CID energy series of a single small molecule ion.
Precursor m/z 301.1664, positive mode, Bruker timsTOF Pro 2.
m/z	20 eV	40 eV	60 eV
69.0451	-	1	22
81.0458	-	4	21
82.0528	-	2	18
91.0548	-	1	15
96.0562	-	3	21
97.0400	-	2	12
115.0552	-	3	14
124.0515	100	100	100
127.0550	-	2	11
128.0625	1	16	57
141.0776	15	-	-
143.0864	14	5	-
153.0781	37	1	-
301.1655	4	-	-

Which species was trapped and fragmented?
[M+H]+
Assigned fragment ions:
153.0781 C6H9N4O+, 143.0864 C11H11+, 141.0776 C5H9N4O+, 128.0625 C10H8+, 127.0550 C10H7+, 124.0515 C5H6N3O+, 115.0552 C9H7+, 97.0400 C4H5N2O+
Elemental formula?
C16H20N4O2
Translate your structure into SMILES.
Cn1cc(NC(=O)NCC2CCOC2c2ccccc2)cn1
